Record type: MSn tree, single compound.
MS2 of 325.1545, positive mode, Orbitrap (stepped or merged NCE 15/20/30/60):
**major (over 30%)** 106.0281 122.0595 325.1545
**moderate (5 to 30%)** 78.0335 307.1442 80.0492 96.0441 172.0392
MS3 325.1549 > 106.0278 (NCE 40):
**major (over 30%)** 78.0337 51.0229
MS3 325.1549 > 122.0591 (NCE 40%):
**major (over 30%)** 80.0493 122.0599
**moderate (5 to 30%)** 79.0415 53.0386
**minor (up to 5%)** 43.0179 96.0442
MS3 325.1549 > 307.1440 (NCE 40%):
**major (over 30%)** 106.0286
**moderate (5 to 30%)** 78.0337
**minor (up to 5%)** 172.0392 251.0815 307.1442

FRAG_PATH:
C19H21N2O3+ -(C13H17NO2)-> C6H4NO+
C19H21N2O3+ -(C12H13NO2)-> C7H8NO+
C19H21N2O3+ -(H2O)-> C19H19N2O2+
Adduct	[M+H]+
Formula	C19H20N2O3
Smiles	CCCCN1C(=O)C(O)(CC(=O)c2cccnc2)c2ccccc21
